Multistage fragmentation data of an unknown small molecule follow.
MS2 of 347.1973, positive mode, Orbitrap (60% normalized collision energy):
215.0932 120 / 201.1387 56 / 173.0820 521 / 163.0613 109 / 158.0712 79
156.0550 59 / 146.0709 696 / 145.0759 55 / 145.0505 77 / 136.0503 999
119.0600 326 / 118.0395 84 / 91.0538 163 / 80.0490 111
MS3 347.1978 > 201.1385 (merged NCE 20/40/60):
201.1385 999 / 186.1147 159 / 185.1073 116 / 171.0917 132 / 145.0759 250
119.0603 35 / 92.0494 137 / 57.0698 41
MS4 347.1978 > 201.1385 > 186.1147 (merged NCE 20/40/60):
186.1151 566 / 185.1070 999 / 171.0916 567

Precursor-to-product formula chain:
C20H23N6+ -(C7H6N4)-> C13H17N2+ -(CH3)-> C12H14N2+
Precursor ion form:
[M+H]+
Q: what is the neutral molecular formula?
C20H22N6
Annotation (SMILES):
CC(C)(C)c1nc2ccccc2n1C1CN(c2nccn3nccc23)C1
Assigned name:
2-tert-butyl-1-(1-{pyrazolo[1,5-a]pyrazin-4-yl}azetidin-3-yl)-1H-1,3-benzodiazole
